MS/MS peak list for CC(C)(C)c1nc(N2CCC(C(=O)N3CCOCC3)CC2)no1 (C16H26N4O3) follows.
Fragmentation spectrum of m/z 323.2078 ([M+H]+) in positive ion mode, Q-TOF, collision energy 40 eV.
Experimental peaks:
+++ (30-100%): [208.145 [C11H18N3O+]]
++ (5-30%): [82.066 [C5H8N+] 154.098 [C7H12N3O+] 180.114 [C9H14N3O+] 236.141 [C12H18N3O2+]]
+ (0-5%): [88.077 [C4H10NO+] 124.088 [C6H10N3+]]
